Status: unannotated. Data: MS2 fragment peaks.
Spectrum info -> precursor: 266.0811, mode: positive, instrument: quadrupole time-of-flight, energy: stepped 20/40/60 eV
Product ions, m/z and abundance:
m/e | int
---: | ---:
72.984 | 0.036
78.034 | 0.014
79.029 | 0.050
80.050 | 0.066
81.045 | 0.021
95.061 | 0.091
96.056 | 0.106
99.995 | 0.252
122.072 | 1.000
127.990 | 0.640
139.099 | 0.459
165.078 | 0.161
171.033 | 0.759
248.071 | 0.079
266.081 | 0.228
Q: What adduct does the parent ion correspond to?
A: [M+H]+
Q: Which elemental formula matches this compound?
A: C11H12ClN5O
Q: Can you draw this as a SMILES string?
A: O=C(NCCNc1ncccn1)c1cc(Cl)c[nH]1
